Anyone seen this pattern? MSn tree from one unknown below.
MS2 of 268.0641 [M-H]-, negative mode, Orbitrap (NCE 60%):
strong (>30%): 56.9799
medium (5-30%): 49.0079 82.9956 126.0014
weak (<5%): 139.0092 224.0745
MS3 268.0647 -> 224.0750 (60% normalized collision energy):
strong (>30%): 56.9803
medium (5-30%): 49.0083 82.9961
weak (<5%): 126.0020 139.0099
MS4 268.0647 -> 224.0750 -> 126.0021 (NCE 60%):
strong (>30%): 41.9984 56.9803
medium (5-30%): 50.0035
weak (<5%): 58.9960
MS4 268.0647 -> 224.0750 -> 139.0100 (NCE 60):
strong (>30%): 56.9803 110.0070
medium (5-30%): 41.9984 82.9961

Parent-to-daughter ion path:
C12H14NO4S- -(CO2)-> C11H14NO2S- -(C6H10O)-> C5H4NOS-
C12H14NO4S- -(CO2)-> C11H14NO2S- -(C5H9O)-> C6H5NOS-
1. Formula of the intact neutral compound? C12H15NO4S
2. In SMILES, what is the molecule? O=C(O)c1ccc(C(=O)NCC2CCCOC2)s1
